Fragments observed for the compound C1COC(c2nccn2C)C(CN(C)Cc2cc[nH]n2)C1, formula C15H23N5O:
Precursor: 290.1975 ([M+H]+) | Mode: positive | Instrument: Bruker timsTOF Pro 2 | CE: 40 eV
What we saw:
Abundant, >30% | 81.0454 [C4H5N2+] / 179.1183 [C10H15N2O+]
Less abundant, 5-30% | 97.0658 [C6H9O+] / 111.0558 [C5H7N2O+] / 124.0874 [C6H10N3+] / 151.0866 [C8H11N2O+] / 167.1186 [C9H15N2O+]
Low abundance, <5% | 79.0553 [C6H7+] / 83.0613 [C4H7N2+] / 95.0612 [C5H7N2+] / 149.1082 [C9H13N2+]
Ion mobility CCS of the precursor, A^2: 165.7
